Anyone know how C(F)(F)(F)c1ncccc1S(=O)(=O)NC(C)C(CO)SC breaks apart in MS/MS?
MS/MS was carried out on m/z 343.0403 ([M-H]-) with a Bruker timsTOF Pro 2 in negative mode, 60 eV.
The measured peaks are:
77.965 41 NO2S- | 79.957 4 O3S- | 117.046 6 | 121.021 5 | 126.012 8 | 126.996 4 | 134.041 4 | 145.015 4 | 146.022 100 C6H3F3N- | 161.033 10 | 162.017 12 | 181.007 10 C7H5N2O2S-
CCS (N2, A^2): 164.7
